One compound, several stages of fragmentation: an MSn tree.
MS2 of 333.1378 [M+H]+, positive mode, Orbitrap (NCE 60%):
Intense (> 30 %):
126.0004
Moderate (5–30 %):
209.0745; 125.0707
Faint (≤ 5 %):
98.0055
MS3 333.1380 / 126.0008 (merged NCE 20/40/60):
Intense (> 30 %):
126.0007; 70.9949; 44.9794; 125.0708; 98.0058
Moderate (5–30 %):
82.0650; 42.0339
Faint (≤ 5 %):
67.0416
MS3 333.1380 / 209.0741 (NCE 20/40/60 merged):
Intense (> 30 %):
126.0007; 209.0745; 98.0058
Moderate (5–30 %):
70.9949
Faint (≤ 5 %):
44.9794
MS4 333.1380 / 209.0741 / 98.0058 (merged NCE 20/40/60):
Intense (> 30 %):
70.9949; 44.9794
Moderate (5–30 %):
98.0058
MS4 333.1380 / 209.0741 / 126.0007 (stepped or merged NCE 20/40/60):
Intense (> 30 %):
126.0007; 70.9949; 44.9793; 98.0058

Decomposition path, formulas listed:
C16H21N4O2S+, minus C11H17N3O gives C5H4NOS+
C16H21N4O2S+, minus C6H8N2O gives C10H13N2OS+, minus C6H9NO gives C4H4NS+
C16H21N4O2S+, minus C6H8N2O gives C10H13N2OS+, minus C5H9N gives C5H4NOS+
FORMULA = C16H20N4O2S
SMILES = Cc1cc(C)nc(OC2CCCN(C(=O)c3scnc3C)C2)n1
